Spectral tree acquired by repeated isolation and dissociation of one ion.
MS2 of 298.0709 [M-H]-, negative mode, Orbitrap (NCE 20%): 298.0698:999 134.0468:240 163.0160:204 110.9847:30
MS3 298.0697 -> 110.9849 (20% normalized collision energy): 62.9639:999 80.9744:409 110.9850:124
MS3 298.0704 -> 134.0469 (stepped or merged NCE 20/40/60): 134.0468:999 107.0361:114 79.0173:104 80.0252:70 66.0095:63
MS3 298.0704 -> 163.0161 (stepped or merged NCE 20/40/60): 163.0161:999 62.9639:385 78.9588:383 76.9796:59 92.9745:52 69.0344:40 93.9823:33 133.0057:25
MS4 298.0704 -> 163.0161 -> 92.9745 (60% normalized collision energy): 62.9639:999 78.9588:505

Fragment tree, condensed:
C10H13N5O4P- -(C9H9N5)-> CH4O4P-
C10H13N5O4P- -(C5H9O4P)-> C5H4N5-
C10H13N5O4P- -(C5H5N5)-> C5H8O4P- -(C4H6O)-> CH2O3P-
{"formula": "C10H14N5O4P", "smiles": "Nc1ncc2ncn(CC3(OCP(=O)(O)O)CC3)c2n1", "name": "Besifovir"}
